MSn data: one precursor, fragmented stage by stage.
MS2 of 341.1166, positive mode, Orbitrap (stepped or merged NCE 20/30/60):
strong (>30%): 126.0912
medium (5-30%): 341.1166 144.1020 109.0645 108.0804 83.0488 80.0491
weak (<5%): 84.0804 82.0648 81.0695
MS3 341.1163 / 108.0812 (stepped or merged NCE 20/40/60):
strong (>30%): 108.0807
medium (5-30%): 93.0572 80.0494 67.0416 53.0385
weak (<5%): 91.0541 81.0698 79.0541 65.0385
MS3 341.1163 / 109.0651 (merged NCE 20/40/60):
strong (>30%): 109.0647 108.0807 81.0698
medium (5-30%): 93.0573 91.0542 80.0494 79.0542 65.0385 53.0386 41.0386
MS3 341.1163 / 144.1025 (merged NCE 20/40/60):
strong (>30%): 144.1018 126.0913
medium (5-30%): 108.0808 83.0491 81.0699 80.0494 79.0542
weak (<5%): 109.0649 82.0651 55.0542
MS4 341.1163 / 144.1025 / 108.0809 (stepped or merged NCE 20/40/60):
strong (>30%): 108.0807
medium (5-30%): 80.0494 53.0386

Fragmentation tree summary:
C15H21N2O5S+, minus C8H11NO5S gives C7H10N+
C15H21N2O5S+, minus C8H12N2O4S gives C7H9O+
C15H21N2O5S+, minus C8H7NO3S gives C7H14NO2+, minus H4O2 gives C7H10N+
adduct: [M+H]+
formula: C15H20N2O5S
smiles: CS(=O)(=O)c1ccc(NC(=O)N2CCCC(CC(=O)O)C2)cc1
